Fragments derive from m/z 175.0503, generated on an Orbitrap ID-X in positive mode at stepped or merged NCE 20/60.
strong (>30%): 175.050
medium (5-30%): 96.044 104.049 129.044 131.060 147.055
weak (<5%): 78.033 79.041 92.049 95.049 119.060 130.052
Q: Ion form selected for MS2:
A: [M+H]+
Q: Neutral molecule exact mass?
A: 174.0429
Q: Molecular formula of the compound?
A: C9H6N2O2
Q: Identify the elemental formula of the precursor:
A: C9H7N2O2+
Q: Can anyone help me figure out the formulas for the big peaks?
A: 147.055 C8H7N2O+, 131.060 C8H7N2+, 130.052 C8H6N2+, 129.044 C8H5N2+
Q: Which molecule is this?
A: 1,7-NAPHTHYRIDINE-3-CARBOXYLIC ACID
Q: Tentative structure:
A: O=C(O)c1cnc2cnccc2c1
